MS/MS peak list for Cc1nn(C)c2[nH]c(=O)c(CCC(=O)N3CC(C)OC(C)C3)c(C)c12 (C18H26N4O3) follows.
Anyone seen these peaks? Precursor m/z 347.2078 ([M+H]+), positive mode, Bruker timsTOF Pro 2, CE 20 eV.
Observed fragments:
116.1073:5 190.0986:7 232.1089:100 347.2088:6
CCS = 189.7
